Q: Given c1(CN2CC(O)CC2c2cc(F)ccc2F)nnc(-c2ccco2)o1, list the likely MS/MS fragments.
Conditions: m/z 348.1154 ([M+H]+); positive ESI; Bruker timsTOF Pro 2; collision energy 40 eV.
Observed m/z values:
72.045:97[C3H6NO+] 127.036:999[C7H5F2+] 137.035:32[C6H5N2O2+] 141.052:82[C8H7F2+] 147.061:48 153.052:40[C9H7F2+] 165.052:123[C10H7F2+] 167.068:791[C10H9F2+] 177.053:38[C11H7F2+] 182.078:177[C10H10F2N+] 194.078:519[C11H10F2N+] 212.089:978[C11H12F2NO+]
CCS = 178.9
